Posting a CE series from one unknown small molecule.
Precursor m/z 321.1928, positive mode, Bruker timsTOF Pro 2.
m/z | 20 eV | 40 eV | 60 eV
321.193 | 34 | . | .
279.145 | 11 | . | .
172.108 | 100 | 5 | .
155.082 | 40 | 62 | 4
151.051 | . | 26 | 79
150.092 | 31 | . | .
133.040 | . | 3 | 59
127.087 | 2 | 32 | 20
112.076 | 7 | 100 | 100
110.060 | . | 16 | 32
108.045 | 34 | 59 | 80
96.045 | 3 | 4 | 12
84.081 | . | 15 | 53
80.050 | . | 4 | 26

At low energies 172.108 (C7H14N3O2+) dominates the spectrum; 112.076 (C6H10NO+) does so at high energies.
ADDUCT	[M+H]+
FRAGMENTS	279.145 C13H19N4O3+; 172.108 C7H14N3O2+; 155.082 C7H11N2O2+; 151.051 C7H7N2O2+; 150.092 C9H12NO+; 133.040 C7H5N2O+; 127.087 C6H11N2O+; 112.076 C6H10NO+
FORMULA	C16H24N4O3
NAME	N1-{[6-(propan-2-yloxy)pyridin-3-yl]methyl}piperidine-1,4-dicarboxamide
SMILES	CC(C)Oc1ccc(CNC(=O)N2CCC(C(N)=O)CC2)cn1
